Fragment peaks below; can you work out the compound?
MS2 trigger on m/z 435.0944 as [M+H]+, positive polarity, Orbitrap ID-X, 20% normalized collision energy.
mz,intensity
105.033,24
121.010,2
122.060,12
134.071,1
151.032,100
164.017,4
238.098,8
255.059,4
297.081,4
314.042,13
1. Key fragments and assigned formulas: 314.042 C15H12N3OS2+, 255.059 C14H11N2OS+, 151.032 C7H7N2S+, 122.060 C7H8NO+, 105.033 C7H5O+
2. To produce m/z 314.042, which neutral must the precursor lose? C7H7NO
3. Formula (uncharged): C22H18N4O2S2
4. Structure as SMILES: O=C(NC(=S)Nc1ccccc1NC(=S)NC(=O)c1ccccc1)c1ccccc1
